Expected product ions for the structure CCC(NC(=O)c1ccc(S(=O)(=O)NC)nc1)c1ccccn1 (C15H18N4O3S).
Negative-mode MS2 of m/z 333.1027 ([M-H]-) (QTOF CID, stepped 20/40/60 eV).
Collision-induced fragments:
mz[63.963]=109 mz[64.971]=151 mz[93.997]=895 mz[161.072]=170 mz[171.024]=880 mz[226.061]=33 mz[304.064]=33 mz[333.104]=1000
